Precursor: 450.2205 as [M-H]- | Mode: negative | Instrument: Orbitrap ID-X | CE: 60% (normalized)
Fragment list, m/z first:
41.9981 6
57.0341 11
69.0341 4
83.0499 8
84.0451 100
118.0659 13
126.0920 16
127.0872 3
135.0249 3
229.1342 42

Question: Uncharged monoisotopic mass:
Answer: 451.2271
Question: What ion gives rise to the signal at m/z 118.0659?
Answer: C8H8N-
Question: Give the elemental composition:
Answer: C26H30FN3O3
Question: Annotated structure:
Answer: O=C(NC(CN1CCCC1=O)c1ccccc1)C1CCCN(C(=O)Cc2ccc(F)cc2)C1
